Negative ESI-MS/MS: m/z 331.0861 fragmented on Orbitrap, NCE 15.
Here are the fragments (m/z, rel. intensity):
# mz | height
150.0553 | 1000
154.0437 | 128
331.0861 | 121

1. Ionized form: [M-H]-
2. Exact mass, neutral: 332.0943
3. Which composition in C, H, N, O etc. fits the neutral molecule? C15H16N4O3S
4. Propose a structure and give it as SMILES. C(=O)(OC)c1ccc(NC(=O)Nc2c3c(nn2C)CSC3)cc1
